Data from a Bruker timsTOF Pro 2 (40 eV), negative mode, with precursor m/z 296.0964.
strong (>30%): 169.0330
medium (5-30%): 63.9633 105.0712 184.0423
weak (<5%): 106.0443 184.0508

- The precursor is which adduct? [M-H]-
- Give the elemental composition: C14H19NO4S
- Name: (2S)-1-(2-ethylbenzenesulfonyl)-2-methylpyrrolidine-2-carboxylic acid
- Resolved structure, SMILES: C1CN(S(=O)(=O)c2ccccc2CC)C(C)(C(=O)O)C1
